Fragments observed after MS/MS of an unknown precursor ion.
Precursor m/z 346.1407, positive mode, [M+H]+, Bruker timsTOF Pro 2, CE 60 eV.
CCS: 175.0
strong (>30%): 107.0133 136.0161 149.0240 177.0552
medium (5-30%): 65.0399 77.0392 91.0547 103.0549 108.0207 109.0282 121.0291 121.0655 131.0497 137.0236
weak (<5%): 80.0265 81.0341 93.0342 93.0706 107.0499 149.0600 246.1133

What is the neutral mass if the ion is [M+H]+? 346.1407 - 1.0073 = 345.1334 Da.
With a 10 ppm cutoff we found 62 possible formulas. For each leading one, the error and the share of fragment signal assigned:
C14H20FN3O6 -0.6 ppm, 100%
C10H19N9O3S +0.8 ppm, 100%
C17H19N3O5 +2.8 ppm, 100%
C15H16FN7O2 -4.4 ppm, 100%
Equal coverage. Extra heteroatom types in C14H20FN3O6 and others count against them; C17H19N3O5 stands (+2.8 ppm, RDBE 10).
Given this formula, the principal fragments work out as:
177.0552 C10H9O3+, loss of C7H11N3O2
149.0240 C8H5O3+, loss of C9H15N3O2
137.0236 C7H5O3+, loss of C10H15N3O2
121.0655 C8H9O+, loss of C9H11N3O4
121.0291 C7H5O2+, loss of C10H15N3O3
107.0133 C6H3O2+, loss of C11H17N3O3
103.0549 C8H7+, loss of C9H13N3O5
77.0392 C6H5+, loss of C11H15N3O5; phenyl
65.0399 C5H5+, loss of C12H15N3O5
Substructures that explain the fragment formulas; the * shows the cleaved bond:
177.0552 *C(=O)c1cccc2c1OCCCO2
Solution: N-[(3S,4S)-4-(1H-pyrazol-4-yloxy)oxolan-3-yl]-3,4-dihydro-2H-1,5-benzodioxepine-6-carboxamide (C17H19N3O5), SMILES O=C(NC1COCC1Oc1cn[nH]c1)c1cccc2c1OCCCO2.
